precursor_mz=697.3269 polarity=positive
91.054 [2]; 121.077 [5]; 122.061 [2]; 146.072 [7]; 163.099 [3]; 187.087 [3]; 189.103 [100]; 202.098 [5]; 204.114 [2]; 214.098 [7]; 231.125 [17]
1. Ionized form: [2M+H]+
2. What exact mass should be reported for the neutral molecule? 348.1586
3. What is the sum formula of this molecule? C20H20N4O2
4. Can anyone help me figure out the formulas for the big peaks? 231.125 C12H15N4O+, 189.103 C11H13N2O+, 187.087 C11H11N2O+, 146.072 C8H8N3+, 121.077 C7H9N2+
5. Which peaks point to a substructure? 91.054 = benzyl/tropylium
6. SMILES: O=C(Nc1ccc(NCc2noc(Cc3ccccc3)n2)cc1)C1CC1
7. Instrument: Bruker timsTOF Pro 2
8. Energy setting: 60 eV
9. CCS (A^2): 263.1
